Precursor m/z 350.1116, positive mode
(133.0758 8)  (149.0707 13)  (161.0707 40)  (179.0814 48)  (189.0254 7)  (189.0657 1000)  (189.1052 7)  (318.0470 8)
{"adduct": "[M+H]+", "neutral_mass": "349.1038", "formula": "C17H14F3N3O2", "fragments": "189.0657 C10H9N2O2+; 179.0814 C9H11N2O2+; 161.0707 C9H9N2O+", "groups": "amide, nitrile, benzene ring, pyridine, trifluoromethyl", "smiles": "n1(CC(=O)Nc2ccccc2C(F)(F)F)c(C)cc(C)c(C#N)c1=O", "instrument": "Orbitrap ID-X", "collision_energy": "20% (normalized)"}
